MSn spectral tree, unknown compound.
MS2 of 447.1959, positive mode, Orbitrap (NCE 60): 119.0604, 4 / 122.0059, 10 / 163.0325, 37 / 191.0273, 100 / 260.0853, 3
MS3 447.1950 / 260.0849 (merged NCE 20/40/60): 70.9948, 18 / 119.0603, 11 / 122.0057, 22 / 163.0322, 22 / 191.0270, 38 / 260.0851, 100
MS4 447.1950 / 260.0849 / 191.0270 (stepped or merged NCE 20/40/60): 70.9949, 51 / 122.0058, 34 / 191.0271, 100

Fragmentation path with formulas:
C24H27N6OS+, minus C11H13N3 gives C13H14N3OS+, minus C4H7N gives C9H7N2OS+
1. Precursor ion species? [M+H]+
2. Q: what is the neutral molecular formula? C24H26N6OS
3. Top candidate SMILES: Cc1nc(-n2cccc2)sc1C(=O)N1CCN(CCn2ccnc2-c2ccccc2)CC1
